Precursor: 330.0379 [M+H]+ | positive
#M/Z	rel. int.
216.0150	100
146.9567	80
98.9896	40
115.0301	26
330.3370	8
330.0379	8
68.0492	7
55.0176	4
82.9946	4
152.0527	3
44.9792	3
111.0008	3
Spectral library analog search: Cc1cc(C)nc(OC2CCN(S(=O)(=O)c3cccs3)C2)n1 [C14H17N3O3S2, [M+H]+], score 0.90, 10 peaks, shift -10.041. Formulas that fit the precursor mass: C12H12FN3O3S2 (+0.6 ppm), C13H12ClNO7 (+1.2 ppm), C8H16F4NO2PS2 (+3.0 ppm), C12H7ClF3N5O (+4.6 ppm); 50 CHNOPSFCl formulas within 5 ppm. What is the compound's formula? C12H12FN3O3S2. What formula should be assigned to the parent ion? C12H13FN3O3S2+. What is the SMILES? C1CN(S(=O)(=O)c2cccs2)CC1Oc1ncc(F)cn1. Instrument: Orbitrap ID-X. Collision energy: stepped or merged NCE 20/30/60.
